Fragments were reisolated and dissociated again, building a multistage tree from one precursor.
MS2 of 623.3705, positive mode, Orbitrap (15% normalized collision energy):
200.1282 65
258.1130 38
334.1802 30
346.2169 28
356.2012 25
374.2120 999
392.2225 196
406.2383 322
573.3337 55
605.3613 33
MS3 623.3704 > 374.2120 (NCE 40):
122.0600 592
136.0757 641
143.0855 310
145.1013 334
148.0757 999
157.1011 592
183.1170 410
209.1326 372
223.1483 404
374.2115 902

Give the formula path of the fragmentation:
C36H51N2O7+ -(C11H23NO5)-> C25H28NO2+
Precursor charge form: [M+H]+
What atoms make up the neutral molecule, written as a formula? C36H50N2O7
Chemical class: Macrolactams
Report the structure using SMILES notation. COC1C=CC=CC=CCC(OC(=O)C(C)NC(=O)C2CCCCC2)C(C)C(O)C(C)=CCCc2cc(O)cc(c2)NC(=O)C1
Exam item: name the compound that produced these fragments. Trienomycin A
